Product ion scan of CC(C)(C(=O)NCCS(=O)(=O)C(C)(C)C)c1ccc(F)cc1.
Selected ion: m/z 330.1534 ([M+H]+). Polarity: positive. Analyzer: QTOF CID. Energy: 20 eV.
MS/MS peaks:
92.017,18% = C2H6NOS+; 110.027,14% = C2H8NO2S+; 137.076,67% = C9H10F+
166.090,12% = C6H16NO2S+; 194.098,3% = C11H13FNO+; 256.080,31% = C12H15FNO2S+
274.091,100% = C12H17FNO3S+; 276.090,7%; 330.154,23% = C16H25FNO3S+
CCS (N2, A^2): 176.1
